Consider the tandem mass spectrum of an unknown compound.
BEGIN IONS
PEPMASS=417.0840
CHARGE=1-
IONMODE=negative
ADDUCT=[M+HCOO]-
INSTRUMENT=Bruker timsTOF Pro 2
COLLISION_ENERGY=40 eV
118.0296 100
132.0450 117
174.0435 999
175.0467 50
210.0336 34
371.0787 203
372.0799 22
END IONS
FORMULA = C19H17ClN2O4
SMILES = O=C(Cc1noc2ccccc12)NCc1cc(Cl)c2c(c1)OCCCO2
